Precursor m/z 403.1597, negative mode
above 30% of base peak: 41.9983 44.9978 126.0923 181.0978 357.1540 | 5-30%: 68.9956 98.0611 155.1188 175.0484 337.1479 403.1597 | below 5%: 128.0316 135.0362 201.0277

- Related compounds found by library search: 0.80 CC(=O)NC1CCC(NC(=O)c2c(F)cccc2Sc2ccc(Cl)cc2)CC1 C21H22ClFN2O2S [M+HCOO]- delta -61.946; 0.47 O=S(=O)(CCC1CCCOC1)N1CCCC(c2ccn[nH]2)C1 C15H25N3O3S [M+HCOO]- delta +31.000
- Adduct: [M+HCOO]-
- Exact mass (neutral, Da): 358.1617
- State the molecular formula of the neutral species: C16H21F3N4O2
- In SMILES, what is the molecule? CCNC(=O)C1(CNC(=O)NCc2cnccc2C(F)(F)F)CCC1
- Instrument: Orbitrap ID-X, MSn scans merged into one pseudo-MS2
- Which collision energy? merged NCE 15/20/40/60
